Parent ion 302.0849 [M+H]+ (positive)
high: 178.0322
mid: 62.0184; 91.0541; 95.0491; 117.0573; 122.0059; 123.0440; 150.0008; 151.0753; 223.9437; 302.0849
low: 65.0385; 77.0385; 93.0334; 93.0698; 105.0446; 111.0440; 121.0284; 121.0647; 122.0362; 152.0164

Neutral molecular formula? C16H15NO3S
Which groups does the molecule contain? methoxy; thioether; benzene ring
Annotated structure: c1(OCCSc2nc3ccccc3o2)ccccc1OC
What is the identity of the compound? 2-(2-benzoxazol-2-ylthioethoxy)-1-methoxybenzene
Which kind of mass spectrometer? Orbitrap ID-X
CE: stepped or merged NCE 20/30/60
